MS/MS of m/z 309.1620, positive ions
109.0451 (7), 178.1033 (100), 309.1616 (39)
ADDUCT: [M+H]+
FORMULA: C16H21FN2O3
FRAGMENTS: 178.1033 C11H13FN+; 109.0451 C7H6F+
DIAGNOSTIC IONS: 109.0451 = fluorobenzyl
SMILES: c1cc(F)ccc1CN1CCCC1C(=O)N(C)CCC(=O)O
INSTRUMENT: Bruker timsTOF Pro 2
COLLISION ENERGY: 20 eV
